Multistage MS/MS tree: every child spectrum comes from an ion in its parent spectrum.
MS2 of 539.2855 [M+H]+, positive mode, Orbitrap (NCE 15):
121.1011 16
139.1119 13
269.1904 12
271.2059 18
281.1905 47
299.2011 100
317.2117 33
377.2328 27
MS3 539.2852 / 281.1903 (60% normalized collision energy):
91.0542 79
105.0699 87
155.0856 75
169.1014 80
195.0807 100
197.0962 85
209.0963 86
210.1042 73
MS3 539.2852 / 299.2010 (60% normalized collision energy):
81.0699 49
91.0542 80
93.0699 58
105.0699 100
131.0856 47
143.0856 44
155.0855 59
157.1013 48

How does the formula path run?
C28H43O10+, minus C8H18O9 gives C20H25O+
C28H43O10+, minus C8H16O8 gives C20H27O2+
Give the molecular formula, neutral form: C28H42O10. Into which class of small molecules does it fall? Lipids and lipid-like molecules > Prenol lipids > Terpene glycosides. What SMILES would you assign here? CC(=O)OC12CC(C)C(O)C1C=C(COC1OC(CO)C(O)C(O)C1O)CCC1C(C=C(C)C2=O)C1(C)C.
